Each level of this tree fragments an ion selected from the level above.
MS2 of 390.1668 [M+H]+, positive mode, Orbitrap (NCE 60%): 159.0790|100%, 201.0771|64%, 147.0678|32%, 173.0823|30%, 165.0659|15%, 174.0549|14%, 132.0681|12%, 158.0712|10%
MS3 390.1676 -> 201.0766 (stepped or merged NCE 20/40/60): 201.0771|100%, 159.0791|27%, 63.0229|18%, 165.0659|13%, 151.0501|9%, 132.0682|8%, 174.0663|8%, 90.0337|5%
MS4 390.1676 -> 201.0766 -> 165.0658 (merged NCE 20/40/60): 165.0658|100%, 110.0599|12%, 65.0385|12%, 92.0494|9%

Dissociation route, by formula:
C20H20N7O2+ -(C10H11N3O)-> C10H9N4O+
FORMULA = C20H19N7O2
SMILES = COc1ccc(-n2nnc(C(=O)NCc3ccnc(-n4ccnc4)c3)c2C)cc1
